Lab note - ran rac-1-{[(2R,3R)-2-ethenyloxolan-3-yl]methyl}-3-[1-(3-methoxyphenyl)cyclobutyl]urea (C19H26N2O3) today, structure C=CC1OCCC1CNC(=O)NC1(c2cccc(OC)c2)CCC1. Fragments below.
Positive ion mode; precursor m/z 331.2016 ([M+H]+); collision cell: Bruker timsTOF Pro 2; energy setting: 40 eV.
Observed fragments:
**TALL (>30%)** 133.0653 [C9H9O+], 161.0964 [C11H13O+], 146.0732 [C10H10O+]
**MEDIUM (5-30%)** 91.0550 [C7H7+], 121.0654 [C8H9O+], 129.0704 [C10H9+], 119.0497 [C8H7O+], 93.0708 [C7H9+], 107.0497 [C7H7O+], 118.0419 [C8H6O+], 105.0705 [C8H9+], 131.0864 [C10H11+], 77.0393 [C6H5+], 131.0499 [C9H7O+], 128.1077 [C7H14NO+]
**SHORT (<5%)** 103.0548 [C8H7+]
